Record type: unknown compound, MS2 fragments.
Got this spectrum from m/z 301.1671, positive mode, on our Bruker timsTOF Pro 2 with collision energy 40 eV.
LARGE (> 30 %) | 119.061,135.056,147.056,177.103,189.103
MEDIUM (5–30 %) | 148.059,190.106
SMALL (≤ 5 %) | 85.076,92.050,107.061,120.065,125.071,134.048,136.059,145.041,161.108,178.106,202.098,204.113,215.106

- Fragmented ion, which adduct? [M+H]+
- Formula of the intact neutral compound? C16H20N4O2
- Report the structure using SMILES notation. CCCc1noc(Cn2c(=O)n(CCC)c3ccccc32)n1
